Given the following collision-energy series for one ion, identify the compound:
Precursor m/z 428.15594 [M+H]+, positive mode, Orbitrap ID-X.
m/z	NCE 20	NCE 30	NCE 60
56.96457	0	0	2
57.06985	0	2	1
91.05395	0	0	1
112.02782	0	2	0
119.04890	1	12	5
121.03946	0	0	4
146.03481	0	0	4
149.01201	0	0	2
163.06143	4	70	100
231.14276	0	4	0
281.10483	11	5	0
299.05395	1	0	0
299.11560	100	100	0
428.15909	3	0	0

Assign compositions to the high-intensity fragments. 163.06143 C7H7N4O+; 119.04890 C8H7O+. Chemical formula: C20H21N5O6. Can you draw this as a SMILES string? OC(=O)CCC(NC(=O)c1ccc(CCc2c[nH]c3[nH]c(N)nc(=O)c23)cc1)C(=O)O. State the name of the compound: (2S)-2-[[4-[2-(4-hydroxy-2-imino-1,7-dihydropyrrolo[2,3-d]pyrimidin-5-yl)ethyl]benzoyl]amino]pentanedioic acid.
